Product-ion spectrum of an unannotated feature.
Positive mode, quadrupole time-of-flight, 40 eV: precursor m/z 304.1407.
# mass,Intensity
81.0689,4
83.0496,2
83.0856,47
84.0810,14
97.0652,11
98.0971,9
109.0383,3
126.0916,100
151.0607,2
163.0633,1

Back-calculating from [M+H]+, 304.1407 - 1.0073 yields a neutral mass of 303.1334 Da.
Of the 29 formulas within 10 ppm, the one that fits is C14H17N5O3 (+0.9 ppm, RDBE 9).
Consistent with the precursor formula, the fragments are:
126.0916 C7H12NO+, loss of C7H6N4O2
98.0971 C6H12N+, loss of C8H6N4O3
97.0652 C6H9O+, loss of C8H9N5O2
84.0810 C5H10N+, loss of C9H8N4O3; tetrahydropyridinium (piperidine type)
83.0856 C6H11+, loss of C8H7N5O3
81.0689 C6H9+, loss of C8H9N5O3
Interpreted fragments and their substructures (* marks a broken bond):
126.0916 *C(=O)N1CCC(C)CC1
98.0971 *N1CCC(C)CC1
84.0810 *C1CCN(*)CC1
83.0856 *CCC(C)CC*
The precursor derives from 2-methoxy-5-[5-(4-methylpiperidine-1-carbonyl)-1,2,4-oxadiazol-3-yl]pyrazine (C14H17N5O3), SMILES COc1cnc(-c2noc(C(=O)N3CCC(C)CC3)n2)cn1.
